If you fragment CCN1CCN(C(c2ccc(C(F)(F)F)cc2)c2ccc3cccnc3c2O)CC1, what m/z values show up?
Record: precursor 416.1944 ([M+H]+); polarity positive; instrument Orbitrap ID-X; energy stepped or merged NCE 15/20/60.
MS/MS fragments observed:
**> 30 %** 115.1226; 302.0792 [C17H11F3NO+]
**5–30 %** 72.0806 [C4H10N+]; 233.0841 [C16H11NO+]; 284.0693 [C17H9F3N+]
**≤ 5 %** 282.0738 [C17H10F2NO+]; 285.0772 [C17H10F3N+]; 301.0721 [C17H10F3NO+]
